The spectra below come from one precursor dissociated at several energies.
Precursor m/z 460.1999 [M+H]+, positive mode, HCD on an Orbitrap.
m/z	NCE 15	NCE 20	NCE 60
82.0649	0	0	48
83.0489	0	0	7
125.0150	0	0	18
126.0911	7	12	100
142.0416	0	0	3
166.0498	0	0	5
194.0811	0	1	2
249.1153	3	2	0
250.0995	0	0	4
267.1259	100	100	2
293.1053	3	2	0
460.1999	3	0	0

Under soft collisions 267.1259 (C14H20ClN2O+) leads; under hard collisions 126.0911 (C7H12NO+) leads.
FRAGMENTS: 267.1259 C14H20ClN2O+, 126.0911 C7H12NO+, 125.0150 C7H6Cl+, 82.0649 C5H8N+
FORMULA: C24H30ClN3O4
SMILES: CCOC(=O)c1c(C)[nH]c(C(=O)N2CCC(CC(=O)NCc3ccccc3Cl)CC2)c1C
